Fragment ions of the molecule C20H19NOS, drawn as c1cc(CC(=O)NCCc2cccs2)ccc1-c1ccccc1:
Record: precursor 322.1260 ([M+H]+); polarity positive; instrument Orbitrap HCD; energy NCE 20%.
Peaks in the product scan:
111.026;83
128.052;79
167.085;30
178.031;4
212.107;100
322.124;23
